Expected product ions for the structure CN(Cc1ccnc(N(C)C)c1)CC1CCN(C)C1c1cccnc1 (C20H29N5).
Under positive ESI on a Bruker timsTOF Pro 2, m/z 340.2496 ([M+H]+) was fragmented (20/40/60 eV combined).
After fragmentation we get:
strong (>30%): 340.2503 178.1347 149.1081 135.0924
medium (5-30%): 175.1238 150.1051 123.0924 120.0707 106.0654 94.0653
Collision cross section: 179.6
